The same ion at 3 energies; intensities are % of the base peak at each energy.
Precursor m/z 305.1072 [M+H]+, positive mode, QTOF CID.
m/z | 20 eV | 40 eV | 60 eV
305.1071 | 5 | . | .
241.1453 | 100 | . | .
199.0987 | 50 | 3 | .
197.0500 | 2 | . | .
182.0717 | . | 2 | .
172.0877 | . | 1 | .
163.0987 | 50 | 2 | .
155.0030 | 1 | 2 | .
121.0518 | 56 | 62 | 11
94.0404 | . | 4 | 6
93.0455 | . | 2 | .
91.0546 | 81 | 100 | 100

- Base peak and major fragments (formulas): 91.0546 C7H7+
- Empirical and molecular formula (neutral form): C14H16N4O2S
- SMILES: CC(C)n1cc(C#N)c(NS(=O)(=O)Cc2ccccc2)n1
